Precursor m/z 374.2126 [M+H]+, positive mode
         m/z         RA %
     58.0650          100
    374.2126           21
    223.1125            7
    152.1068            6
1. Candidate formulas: C14H32FN3O5S (+1.8 ppm), C25H27NO2 (+3.1 ppm), C17H28F5NO2 (+3.5 ppm); 23 CHNOPSFCl formulas within 5 ppm
2. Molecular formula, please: C25H27NO2
3. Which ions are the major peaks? 223.1125 C16H15O+; 152.1068 C9H14NO+; 58.0650 C3H8N+
4. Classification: Phenylpropanoids and polyketides / Stilbenes
5. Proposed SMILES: C(CC)(=C(c1ccc(O)cc1)c1ccc(OCCNC)cc1)c1ccccc1
6. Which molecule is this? Endoxifen
7. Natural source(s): Homo sapiens
8. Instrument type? Orbitrap ID-X
9. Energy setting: NCE 20%
